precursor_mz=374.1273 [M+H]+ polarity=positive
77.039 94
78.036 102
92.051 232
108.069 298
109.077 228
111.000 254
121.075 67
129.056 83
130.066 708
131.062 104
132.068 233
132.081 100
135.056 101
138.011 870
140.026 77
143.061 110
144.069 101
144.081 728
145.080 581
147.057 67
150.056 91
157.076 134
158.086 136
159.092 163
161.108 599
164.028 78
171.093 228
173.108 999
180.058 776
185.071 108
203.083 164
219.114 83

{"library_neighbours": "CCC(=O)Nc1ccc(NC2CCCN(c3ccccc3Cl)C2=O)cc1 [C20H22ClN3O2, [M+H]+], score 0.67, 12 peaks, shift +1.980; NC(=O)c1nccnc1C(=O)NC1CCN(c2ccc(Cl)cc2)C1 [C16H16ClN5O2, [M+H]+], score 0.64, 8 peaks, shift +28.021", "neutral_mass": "373.1193", "formula": "C19H20ClN3O3", "name": "N-(3-{[1-(2-chlorophenyl)-2-oxopiperidin-3-yl]amino}phenyl)-2-hydroxyacetamide", "smiles": "O=C(CO)Nc1cccc(NC2CCCN(c3ccccc3Cl)C2=O)c1", "instrument": "Bruker timsTOF Pro 2", "collision_energy": "60 eV", "ccs": "187.4"}
